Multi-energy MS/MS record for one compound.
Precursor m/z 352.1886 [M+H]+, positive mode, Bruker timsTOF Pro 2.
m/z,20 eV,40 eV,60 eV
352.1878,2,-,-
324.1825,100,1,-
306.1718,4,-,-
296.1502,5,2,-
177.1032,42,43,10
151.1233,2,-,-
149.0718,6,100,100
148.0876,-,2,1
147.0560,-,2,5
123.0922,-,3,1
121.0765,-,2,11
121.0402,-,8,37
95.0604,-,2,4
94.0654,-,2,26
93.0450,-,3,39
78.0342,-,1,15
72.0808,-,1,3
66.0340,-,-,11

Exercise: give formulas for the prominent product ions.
177.1032 C10H13N2O+, 149.0718 C8H9N2O+, 121.0765 C7H9N2+, 121.0402 C6H5N2O+, 93.0450 C5H5N2+, 78.0342 C5H4N+
Neutral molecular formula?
C18H21N7O
Top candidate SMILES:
c1(C)ccc(NC(=O)c2ccc(N(CC)CC)nc2)cc1-n1cnnn1
